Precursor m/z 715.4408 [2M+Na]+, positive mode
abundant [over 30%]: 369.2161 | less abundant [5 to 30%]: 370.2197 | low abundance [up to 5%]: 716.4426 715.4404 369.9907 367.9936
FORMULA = C20H30N2O3
PRECURSOR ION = C40H60N4NaO6+
INSTRUMENT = Bruker timsTOF Pro 2
COLLISION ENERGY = 20 eV
CCS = 256.9
